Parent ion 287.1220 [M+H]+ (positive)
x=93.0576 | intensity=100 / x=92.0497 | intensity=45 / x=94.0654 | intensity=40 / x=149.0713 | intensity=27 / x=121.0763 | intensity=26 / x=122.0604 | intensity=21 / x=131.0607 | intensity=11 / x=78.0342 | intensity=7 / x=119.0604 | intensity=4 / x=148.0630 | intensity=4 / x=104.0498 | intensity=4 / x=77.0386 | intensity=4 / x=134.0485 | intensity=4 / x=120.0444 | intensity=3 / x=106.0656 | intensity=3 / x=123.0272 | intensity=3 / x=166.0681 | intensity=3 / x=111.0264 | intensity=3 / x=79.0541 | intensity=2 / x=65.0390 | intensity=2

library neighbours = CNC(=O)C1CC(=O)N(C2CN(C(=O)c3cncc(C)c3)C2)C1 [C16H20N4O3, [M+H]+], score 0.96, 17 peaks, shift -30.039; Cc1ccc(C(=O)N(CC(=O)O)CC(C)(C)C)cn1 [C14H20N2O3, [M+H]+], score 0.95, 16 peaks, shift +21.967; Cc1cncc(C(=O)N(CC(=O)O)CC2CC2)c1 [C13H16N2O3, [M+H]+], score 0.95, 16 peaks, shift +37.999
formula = C16H18N2OS
fragments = 149.0713 C8H9N2O+; 121.0763 C7H9N2+; 94.0654 C6H8N+; 93.0576 C6H7N+; 92.0497 C6H6N+
smiles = CCC1c2ccsc2CCN1C(=O)c1ccc(C)nc1
instrument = Bruker timsTOF Pro 2
collision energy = 60 eV
ccs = 171.7
